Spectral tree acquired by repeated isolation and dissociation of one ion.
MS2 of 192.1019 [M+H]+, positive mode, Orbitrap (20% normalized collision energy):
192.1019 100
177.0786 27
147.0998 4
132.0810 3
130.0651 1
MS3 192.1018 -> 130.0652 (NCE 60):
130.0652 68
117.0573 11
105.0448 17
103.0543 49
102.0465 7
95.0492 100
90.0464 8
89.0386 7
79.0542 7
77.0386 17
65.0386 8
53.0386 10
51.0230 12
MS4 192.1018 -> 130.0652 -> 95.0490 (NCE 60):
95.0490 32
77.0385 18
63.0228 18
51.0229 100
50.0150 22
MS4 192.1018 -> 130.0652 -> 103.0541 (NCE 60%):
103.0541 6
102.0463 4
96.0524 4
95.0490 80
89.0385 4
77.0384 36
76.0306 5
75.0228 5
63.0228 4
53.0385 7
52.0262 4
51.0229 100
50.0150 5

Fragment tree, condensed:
C11H14NO2+ -(C2H6O2)-> C9H8N+ -(CHN)-> C8H7+
- What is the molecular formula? C11H13NO2
- Identified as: 2-(1-methyl-2,3-dihydro-1H-indol-5-yl)acetic acid
- Compound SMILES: CN1CCc2cc(CC(=O)O)ccc21
